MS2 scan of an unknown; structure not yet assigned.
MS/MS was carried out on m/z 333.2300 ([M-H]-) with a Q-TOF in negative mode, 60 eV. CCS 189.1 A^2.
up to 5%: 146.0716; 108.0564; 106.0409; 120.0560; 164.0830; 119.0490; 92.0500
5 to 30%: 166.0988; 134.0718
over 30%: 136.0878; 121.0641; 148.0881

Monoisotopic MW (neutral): 334.2369. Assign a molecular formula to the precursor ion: C18H29N4O2-. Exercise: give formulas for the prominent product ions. 166.0988 C8H12N3O-; 148.0881 C8H10N3-; 146.0716 C8H8N3-; 136.0878 C7H10N3-; 134.0718 C7H8N3-; 121.0641 C8H9O-. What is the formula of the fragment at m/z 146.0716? C8H8N3-. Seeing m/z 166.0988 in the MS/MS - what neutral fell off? C10H17NO. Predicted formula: C18H30N4O2. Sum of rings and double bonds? 6. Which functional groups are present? amide. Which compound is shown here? 2-[5-(oxan-4-yl)-4H-1,2,4-triazol-3-yl]-N-(2-propylcyclohexyl)acetamide. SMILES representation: CCCC1CCCCC1NC(=O)Cc1nnc(C2CCOCC2)[nH]1.
